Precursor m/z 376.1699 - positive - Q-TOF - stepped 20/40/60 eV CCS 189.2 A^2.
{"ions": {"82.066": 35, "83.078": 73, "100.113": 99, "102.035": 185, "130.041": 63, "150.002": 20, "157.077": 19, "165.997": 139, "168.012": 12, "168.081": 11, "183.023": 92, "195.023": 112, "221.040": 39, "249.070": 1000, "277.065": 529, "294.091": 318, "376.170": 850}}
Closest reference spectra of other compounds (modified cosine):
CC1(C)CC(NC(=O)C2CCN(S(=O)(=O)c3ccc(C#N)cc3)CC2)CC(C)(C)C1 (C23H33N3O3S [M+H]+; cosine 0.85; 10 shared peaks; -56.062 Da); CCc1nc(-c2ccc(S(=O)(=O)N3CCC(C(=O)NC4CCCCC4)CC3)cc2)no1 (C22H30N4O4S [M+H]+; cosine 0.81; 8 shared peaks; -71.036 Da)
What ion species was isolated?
[M+H]+
Which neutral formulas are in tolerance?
C19H25N3O3S (+2.6 ppm), C14H25F4N3O2S (+6.0 ppm), C24H25NOS (-8.2 ppm), C18H24F3NO4 (-8.3 ppm), C13H30ClN3O5S (+8.4 ppm); 80 CHNOPSFCl formulas within 10 ppm
Empirical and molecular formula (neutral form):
C19H25N3O3S
Note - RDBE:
9
Please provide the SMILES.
O=S(=O)(c1ccccc1C#N)N1CCCC(C(=O)NC2CCCCC2)C1
